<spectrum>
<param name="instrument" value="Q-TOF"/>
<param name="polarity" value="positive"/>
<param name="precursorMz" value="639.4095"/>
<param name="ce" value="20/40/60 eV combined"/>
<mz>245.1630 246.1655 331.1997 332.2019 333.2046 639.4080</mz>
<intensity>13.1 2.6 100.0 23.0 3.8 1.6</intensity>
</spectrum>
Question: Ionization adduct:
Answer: [2M+Na]+
Question: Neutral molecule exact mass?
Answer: 308.2100
Question: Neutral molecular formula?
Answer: C17H28N2O3
Question: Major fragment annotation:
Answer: 331.1997 C17H28N2NaO3+, 245.1630 C13H22N2NaO+
Question: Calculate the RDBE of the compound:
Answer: 5
Question: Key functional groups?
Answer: lactone; amide; tertiary amine
Question: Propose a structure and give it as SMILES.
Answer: CC1CC(N2CCCN(C(=O)CC3CCCC3)CC2)C(=O)O1
